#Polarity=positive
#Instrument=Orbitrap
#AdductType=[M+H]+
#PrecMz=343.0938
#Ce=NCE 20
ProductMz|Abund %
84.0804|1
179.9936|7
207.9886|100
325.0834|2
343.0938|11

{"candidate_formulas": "C18H18N2OS2 (+1.4 ppm), C10H14N8O4S (+1.9 ppm), C16H20FO3PS (+3.0 ppm); 50 CHNOPSFCl formulas within 5 ppm", "formula": "C18H18N2OS2", "precursor_ion": "C18H19N2OS2+", "fragments": "207.9886 C9H6NOS2+, 179.9936 C8H6NS2+", "smiles": "CCc1cccc(C)c1NC(=O)CSc1nc2ccccc2s1", "name": "2-(1,3-benzothiazol-2-ylsulfanyl)-N-(2-ethyl-6-methylphenyl)acetamide"}
